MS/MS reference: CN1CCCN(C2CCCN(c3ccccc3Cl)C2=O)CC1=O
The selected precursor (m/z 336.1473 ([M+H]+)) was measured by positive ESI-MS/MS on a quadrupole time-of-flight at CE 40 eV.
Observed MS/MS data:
# LARGE (over 30%)
178.043, 180.058, 181.134, 223.100, 251.096
# MEDIUM (5 to 30%)
84.082, 221.085, 237.079
Collision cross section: 173.8
